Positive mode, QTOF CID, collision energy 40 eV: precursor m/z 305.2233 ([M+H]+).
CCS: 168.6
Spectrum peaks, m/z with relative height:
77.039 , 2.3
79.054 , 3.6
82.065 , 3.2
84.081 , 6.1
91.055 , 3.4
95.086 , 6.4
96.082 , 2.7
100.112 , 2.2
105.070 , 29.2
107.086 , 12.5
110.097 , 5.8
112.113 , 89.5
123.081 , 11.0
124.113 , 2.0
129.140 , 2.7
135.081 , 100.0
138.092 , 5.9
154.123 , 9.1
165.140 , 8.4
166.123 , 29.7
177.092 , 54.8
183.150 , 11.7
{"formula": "C18H28N2O2", "name": "1-[3-(1-aminoethyl)piperidin-1-yl]-3-(3,4-dimethylphenoxy)propan-1-one", "smiles": "Cc1ccc(OCCC(=O)N2CCCC(C(C)N)C2)cc1C"}
